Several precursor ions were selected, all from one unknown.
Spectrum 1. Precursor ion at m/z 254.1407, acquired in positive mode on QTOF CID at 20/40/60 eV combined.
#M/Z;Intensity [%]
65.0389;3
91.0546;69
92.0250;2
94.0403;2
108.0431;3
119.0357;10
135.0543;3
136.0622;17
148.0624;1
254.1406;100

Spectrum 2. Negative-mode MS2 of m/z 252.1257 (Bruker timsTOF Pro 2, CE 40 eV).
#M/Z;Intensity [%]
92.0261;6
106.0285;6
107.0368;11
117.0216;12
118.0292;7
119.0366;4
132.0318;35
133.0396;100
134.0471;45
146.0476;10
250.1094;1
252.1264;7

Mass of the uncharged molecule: 253.1334 from 254.1407 as [M+H]+; 253.1330 from 252.1257 as [M-H]-.
formula: C14H15N5
fragments: from the [M+H]+ precursor, 136.0622 C5H6N5+; 135.0543 C5H5N5+; 119.0357 C5H3N4+; 91.0546 C7H7+
smiles: c1ccc(CCCNc2ncnc3[nH]cnc23)cc1
